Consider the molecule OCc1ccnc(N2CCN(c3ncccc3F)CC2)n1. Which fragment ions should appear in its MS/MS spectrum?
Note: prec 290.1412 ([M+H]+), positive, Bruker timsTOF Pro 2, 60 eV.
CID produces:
strong (>30%): 95.0480 96.0248 108.0560 112.0560 113.0513 133.0638 139.0671
medium (5-30%): 76.0188 93.0454 119.0606 134.0715 137.0512
Collision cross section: 166.5
